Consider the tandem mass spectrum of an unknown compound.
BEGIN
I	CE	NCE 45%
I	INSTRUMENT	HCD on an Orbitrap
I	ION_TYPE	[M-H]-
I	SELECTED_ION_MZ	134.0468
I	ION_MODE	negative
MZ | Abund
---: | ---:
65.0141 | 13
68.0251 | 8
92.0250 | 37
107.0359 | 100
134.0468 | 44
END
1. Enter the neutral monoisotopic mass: 135.0545
2. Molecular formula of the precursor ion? C5H4N5-
3. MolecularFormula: C5H5N5
4. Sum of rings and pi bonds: 6
5. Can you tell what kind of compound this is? Imidazopyrimidines / Purines and purine derivatives
6. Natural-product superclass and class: Alkaloids; Pseudoalkaloids
7. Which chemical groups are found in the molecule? imidazole, pyrimidine
8. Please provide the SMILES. Nc1ncnc2nc[nH]c12
9. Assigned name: adenine
10. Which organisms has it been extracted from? Homo sapiens, Escherichia coli, Caenorhabditis elegans and 4 more
